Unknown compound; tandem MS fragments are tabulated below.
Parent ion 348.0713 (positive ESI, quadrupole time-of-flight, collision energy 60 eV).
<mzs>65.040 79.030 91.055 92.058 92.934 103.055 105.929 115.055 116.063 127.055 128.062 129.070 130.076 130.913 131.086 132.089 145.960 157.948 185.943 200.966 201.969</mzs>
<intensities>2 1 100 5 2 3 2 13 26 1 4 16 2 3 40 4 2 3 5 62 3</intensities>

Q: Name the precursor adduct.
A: [M+H]+
Q: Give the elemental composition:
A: C16H18BrN3O
Q: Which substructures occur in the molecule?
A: amide, benzene ring, pyrazole, aryl bromide
Q: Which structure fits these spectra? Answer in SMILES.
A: CCc1n[nH]c(C(=O)NC2CCc3ccccc3C2)c1Br
